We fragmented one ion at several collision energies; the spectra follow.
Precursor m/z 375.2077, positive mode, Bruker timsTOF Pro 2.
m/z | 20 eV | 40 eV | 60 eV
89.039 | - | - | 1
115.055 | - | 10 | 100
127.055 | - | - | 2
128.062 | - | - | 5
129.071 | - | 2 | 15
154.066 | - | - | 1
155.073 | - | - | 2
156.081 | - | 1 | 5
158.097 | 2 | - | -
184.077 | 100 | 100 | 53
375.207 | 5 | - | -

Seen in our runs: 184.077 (C12H10NO+) tops the low-energy scan, 115.055 (C9H7+) tops the high-energy scan.
{"adduct": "[M+H]+", "formula": "C24H26N2O2", "smiles": "Cn1c(C(=O)NCC2(c3ccccc3)CCOCC2)ccc1-c1ccccc1"}
